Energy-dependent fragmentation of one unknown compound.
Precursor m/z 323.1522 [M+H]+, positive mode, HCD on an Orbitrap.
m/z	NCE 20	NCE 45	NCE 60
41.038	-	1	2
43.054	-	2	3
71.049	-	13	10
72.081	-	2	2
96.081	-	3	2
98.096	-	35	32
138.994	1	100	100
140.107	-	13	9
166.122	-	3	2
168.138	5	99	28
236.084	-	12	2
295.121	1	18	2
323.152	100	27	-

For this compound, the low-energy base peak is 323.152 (C17H24ClN2O2+) and the high-energy base peak is 138.994 (C7H4ClO+).
Formula: C17H23ClN2O2
Smiles: O=C(NCC1CCN(C2CCOC2)CC1)c1ccccc1Cl
